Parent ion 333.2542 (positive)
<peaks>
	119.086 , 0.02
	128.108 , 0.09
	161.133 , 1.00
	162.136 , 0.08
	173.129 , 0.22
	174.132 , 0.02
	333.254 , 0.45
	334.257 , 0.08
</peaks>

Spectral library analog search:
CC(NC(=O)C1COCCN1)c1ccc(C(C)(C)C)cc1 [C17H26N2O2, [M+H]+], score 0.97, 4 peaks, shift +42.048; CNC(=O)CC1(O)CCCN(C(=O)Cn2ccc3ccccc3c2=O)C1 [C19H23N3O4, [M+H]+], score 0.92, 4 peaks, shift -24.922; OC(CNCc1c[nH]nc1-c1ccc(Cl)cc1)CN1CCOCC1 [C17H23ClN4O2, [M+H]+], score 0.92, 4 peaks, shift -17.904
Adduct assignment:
[M+H]+
Monoisotopic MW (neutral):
332.2464
Composition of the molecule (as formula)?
C20H32N2O2
Give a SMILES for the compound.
CC(C)Cc1ccc(C(C)NC(=O)CN(C)CC2CCOC2)cc1
MS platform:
Bruker timsTOF Pro 2
Energy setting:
20 eV
CCS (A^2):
191.1
